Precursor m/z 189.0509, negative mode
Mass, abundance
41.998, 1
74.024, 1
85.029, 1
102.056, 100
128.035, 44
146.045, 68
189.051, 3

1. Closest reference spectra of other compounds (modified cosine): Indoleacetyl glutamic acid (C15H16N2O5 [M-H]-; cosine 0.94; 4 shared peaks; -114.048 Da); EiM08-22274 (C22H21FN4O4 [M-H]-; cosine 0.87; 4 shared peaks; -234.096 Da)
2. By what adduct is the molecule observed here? [M-H]-
3. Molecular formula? C6H10N2O5
4. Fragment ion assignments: 146.045 C5H8NO4-; 128.035 C5H6NO3-; 102.056 C4H8NO2-
5. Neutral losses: CHNO (isocyanic acid) to 146.045
6. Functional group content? carboxylic acid, urea
7. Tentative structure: OC(=O)C(CCC(=O)O)NC(N)=O
8. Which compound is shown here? Carglumic acid
9. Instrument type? Orbitrap ID-X, MSn scans merged into one pseudo-MS2
10. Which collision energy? NCE 15/20/40/60 merged
